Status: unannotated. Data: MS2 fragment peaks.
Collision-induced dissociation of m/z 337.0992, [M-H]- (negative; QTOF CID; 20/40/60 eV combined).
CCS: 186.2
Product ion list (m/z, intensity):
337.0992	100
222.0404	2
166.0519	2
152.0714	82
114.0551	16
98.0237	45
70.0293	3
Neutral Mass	338.1078
Precursor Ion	C16H15F2N2O4-
Fragments	152.0714 C8H10NO2-, 114.0551 C5H8NO2-, 98.0237 C4H4NO2-
Formula	C16H16F2N2O4
Rdbe	9
Groups	carboxylic acid, amide, lactam, benzene ring, pyrrolidine, aryl fluoride
Smiles	O=C(O)C1CCN(C(=O)C2CC(=O)N(c3ccc(F)cc3F)C2)C1
